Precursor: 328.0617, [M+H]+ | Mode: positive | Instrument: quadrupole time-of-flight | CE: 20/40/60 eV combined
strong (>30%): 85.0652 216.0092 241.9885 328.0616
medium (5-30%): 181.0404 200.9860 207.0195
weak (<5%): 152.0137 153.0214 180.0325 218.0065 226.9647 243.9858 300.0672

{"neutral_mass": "327.0541", "candidate_formulas": "C10H18NO7PS (+0.8 ppm), C14H15Cl2N3O2 (+0.9 ppm), C10H7F6N5O (-3.2 ppm), C10H19ClN3O3PS (-8.9 ppm), C17H11ClFN3O (-9.3 ppm); 85 CHNOPSFCl formulas within 10 ppm", "formula": "C14H15Cl2N3O2", "smiles": "CC1CCOC1C(=O)Nc1nc2cc(Cl)c(Cl)cc2n1C"}
